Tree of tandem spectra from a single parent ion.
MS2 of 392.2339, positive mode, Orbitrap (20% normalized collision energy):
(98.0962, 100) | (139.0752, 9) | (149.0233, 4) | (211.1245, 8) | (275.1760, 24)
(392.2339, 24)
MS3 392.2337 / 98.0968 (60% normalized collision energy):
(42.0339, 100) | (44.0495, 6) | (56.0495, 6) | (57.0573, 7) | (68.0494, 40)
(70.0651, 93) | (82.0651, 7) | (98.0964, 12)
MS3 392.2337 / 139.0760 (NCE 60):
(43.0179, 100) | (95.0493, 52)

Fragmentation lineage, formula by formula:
C24H30N3O2+, minus C18H18N2O2 gives C6H12N+
1. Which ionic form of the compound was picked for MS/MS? [M+H]+
2. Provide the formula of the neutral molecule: C24H29N3O2
3. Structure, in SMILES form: COc1ccc(C(CNC(=O)C2CCCCN2C)c2c[nH]c3ccccc23)cc1
